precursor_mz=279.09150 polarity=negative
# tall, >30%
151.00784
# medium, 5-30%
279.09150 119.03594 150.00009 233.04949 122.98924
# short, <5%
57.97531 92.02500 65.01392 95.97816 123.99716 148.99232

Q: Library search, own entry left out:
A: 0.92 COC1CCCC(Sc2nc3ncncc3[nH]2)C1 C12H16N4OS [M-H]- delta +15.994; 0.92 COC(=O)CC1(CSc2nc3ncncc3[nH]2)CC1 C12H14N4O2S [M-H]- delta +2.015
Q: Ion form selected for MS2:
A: [M-H]-
Q: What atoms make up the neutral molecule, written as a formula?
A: C12H16N4O2S
Q: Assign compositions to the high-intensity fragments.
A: 233.04949 C10H9N4OS-, 151.00784 C5H3N4S-, 150.00009 C5H2N4S-, 119.03594 C5H3N4-
Q: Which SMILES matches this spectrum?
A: CCOC(=O)CCC(C)Sc1nc2ncncc2[nH]1
Q: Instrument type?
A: Orbitrap ID-X
Q: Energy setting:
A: NCE 20/30/60 merged
